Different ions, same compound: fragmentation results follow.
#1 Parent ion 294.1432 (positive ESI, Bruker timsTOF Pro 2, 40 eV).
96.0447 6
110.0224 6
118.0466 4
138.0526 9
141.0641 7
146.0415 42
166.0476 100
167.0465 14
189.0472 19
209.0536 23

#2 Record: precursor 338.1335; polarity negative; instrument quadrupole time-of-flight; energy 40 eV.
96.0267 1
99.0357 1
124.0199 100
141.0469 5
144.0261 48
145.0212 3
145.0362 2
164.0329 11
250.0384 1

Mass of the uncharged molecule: 293.1359 from 294.1432 as [M+H]+; 293.1353 from 338.1335 as [M+HCOO]-.
Q: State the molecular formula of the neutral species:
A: C12H18F3N3O2
Q: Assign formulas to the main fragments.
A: from the [M+H]+ precursor, 209.0536 C7H8F3N2O2+, 189.0472 C7H7F2N2O2+, 166.0476 C6H7F3NO+, 146.0415 C6H6F2NO+, 138.0526 C5H7F3N+
Q: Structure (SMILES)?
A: CC(C)=CCNC(=O)NC1CC(=O)N(CC(F)(F)F)C1
Q: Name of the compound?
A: 3-(3-methylbut-2-en-1-yl)-1-[5-oxo-1-(2,2,2-trifluoroethyl)pyrrolidin-3-yl]urea
